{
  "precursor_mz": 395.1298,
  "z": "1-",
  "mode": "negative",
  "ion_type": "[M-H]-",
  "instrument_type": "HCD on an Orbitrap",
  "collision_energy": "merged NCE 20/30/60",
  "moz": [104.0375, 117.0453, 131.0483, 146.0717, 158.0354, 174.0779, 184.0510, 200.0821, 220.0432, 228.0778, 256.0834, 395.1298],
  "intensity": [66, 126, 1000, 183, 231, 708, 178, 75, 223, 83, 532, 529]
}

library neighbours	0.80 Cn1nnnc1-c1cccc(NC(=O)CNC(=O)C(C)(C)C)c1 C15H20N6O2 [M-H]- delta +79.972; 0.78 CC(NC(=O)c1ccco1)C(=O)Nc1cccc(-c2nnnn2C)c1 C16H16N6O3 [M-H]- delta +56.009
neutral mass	396.1368
candidate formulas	C11H22ClFN10OS (-0.1 ppm), C19H20N6O2S (+0.6 ppm), C16H21FN6O3S (-2.3 ppm), C15H28N2O6S2 (-4.5 ppm); 76 CHNOPSFCl formulas within 5 ppm
formula	C19H20N6O2S
smiles	Cn1nnnc1-c1cccc(NC(=O)CCC(=O)N2CCc3sccc3C2)c1
